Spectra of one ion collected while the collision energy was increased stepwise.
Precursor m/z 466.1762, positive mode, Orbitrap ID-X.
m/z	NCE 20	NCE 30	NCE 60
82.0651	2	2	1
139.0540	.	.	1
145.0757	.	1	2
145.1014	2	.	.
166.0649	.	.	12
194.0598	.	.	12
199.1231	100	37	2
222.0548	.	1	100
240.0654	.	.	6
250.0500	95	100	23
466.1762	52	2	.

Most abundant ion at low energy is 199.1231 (C13H15N2+); at high energy it is 222.0548 (C14H8NO2+).
Ionized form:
[M+H]+
Main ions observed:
250.0500 C15H8NO3+, 222.0548 C14H8NO2+, 199.1231 C13H15N2+, 194.0598 C13H8NO+, 166.0649 C12H8N+
Suggest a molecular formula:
C28H23N3O4
2D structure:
O=C1Nc2ccccc2C1C1CCN(C(=O)c2cccc(N3C(=O)c4ccccc4C3=O)c2)CC1
